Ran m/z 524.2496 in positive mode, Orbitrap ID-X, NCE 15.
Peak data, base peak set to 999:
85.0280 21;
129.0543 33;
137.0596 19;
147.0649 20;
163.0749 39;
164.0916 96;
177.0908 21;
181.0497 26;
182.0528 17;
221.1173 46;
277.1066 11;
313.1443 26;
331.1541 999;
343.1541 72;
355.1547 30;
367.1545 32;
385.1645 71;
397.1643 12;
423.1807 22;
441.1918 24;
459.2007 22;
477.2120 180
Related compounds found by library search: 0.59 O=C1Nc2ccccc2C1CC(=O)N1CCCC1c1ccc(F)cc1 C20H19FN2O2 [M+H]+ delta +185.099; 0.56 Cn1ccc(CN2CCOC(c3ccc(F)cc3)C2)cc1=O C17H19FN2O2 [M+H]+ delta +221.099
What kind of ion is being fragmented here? [M+NH4]+
Give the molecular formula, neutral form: C26H34O10
Major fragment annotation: 477.2120 C25H33O9+; 343.1541 C20H23O5+; 331.1541 C19H23O5+
Suggested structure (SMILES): COc1cc(C2Oc3c(OC)cc(CCCO)cc3C2CO)ccc1OC1OC(C)C(O)C(O)C1O
Name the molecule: Icariside E4
Producer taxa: Acer truncatum, Acer saccharum
